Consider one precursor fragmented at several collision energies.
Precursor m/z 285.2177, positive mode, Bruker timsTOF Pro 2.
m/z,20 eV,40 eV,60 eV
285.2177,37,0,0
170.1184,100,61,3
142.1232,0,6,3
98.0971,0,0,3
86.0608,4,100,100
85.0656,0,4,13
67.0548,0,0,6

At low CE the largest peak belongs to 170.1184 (C9H16NO2+); by high CE, 86.0608 (C4H8NO+) is largest.
Question: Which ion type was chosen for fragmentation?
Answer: [M+H]+
Question: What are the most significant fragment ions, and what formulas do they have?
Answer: 170.1184 C9H16NO2+; 86.0608 C4H8NO+; 85.0656 C5H9O+
Question: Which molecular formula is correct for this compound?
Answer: C15H28N2O3
Question: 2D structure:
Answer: C1(O)(C(=O)N(C)CCN2CCOC(C)(C)C2)CCCC1
